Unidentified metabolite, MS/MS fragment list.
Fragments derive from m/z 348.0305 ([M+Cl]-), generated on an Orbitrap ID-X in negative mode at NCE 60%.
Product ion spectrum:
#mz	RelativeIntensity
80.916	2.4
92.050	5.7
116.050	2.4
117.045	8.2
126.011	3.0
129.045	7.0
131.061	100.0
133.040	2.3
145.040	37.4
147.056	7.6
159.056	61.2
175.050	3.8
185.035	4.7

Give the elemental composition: C16H12ClN3O2
Write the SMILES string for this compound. O=C(Cn1c(=O)cnc2ccccc21)Nc1ccc(Cl)cc1
